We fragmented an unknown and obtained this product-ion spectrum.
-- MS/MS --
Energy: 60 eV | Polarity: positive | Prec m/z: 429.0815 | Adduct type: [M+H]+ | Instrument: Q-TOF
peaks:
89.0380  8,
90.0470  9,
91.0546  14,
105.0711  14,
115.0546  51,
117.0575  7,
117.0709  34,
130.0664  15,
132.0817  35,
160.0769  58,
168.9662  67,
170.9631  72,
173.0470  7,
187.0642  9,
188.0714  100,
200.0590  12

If [M+H]+ is correct, the neutral compound is 429.0815 - 1.0073 = 428.0742 Da.
The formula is C21H21BrN2O3 (+1.6 ppm, RDBE 12).
Identify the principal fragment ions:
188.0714 C11H10NO2+, loss of C10H12BrNO
168.9662 C7H6Br+, loss of C14H16N2O3
160.0769 C10H10NO+, loss of C11H12BrNO2
132.0817 C9H10N+, loss of C12H12BrNO3
115.0546 C9H7+, loss of C12H15BrN2O3
Possible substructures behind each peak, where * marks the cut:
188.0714 *c1[nH]c2c(OC)cccc2c(=O)c1C
168.9662 *Cc1ccccc1Br
160.0769 *C(=O)NC(C)Cc1ccccc1*
132.0817 *NC(C)Cc1ccccc1*
Taken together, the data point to COc1cccc2c(=O)c(C)c(C(=O)NC(C)Cc3ccccc3Br)[nH]c12 (C21H21BrN2O3).
